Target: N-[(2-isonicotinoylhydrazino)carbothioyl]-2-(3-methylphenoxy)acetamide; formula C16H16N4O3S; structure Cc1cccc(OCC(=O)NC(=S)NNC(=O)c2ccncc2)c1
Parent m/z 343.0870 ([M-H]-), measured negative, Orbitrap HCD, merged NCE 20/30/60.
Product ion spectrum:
mz[41.998] = 6 (CNO-),
mz[57.975] = 26 (CNS-),
mz[90.034] = 17 (C6H4N-),
mz[107.049] = 42 (C7H7O-),
mz[112.981] = 6 (C3HN2OS-),
mz[118.040] = 15 (C6H4N3-),
mz[121.040] = 5 (C6H5N2O-),
mz[131.061] = 44,
mz[136.051] = 29 (C6H6N3O-),
mz[146.035] = 20,
mz[161.046] = 12,
mz[162.030] = 3,
mz[178.007] = 48 (C7H4N3OS-),
mz[189.066] = 48,
mz[202.049] = 16,
mz[221.038] = 15 (C10H9N2O2S-),
mz[235.028] = 14 (C9H7N4O2S-),
mz[284.103] = 8,
mz[309.098] = 100,
mz[343.086] = 19 (C16H15N4O3S-)
